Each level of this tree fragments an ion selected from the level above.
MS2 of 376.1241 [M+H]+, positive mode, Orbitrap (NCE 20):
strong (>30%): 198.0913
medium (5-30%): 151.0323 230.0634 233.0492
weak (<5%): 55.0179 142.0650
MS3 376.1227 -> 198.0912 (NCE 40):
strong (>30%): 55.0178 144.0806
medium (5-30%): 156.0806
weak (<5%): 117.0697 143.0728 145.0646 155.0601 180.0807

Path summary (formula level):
C20H18N5OS+ -(C7H6N4S)-> C13H12NO+
Candidate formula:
C20H17N5OS
Which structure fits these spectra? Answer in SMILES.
O=C(CCSc1nnnn1-c1ccccc1)Nc1cccc2ccccc12
